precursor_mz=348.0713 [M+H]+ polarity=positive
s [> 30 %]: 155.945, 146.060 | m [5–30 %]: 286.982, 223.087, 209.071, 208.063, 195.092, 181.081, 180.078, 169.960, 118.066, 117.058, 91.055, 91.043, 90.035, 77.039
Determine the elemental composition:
C16H18BrN3O
What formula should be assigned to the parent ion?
C16H19BrN3O+
Label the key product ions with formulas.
223.087 C14H11N2O+; 155.945 C5H3BrN+; 146.060 C9H8NO+
Which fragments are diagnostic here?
91.055 = benzyl/tropylium, 77.039 = phenyl
Can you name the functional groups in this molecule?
amide; tertiary amine; benzene ring; pyridine; aryl bromide
Known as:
3-bromo-N-{3-[(dimethylamino)methyl]-5-methylphenyl}pyridine-2-carboxamide
Candidate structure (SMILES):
Cc1cc(CN(C)C)cc(NC(=O)c2ncccc2Br)c1
Instrument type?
Bruker timsTOF Pro 2
Energy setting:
60 eV
Collision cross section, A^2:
180.8
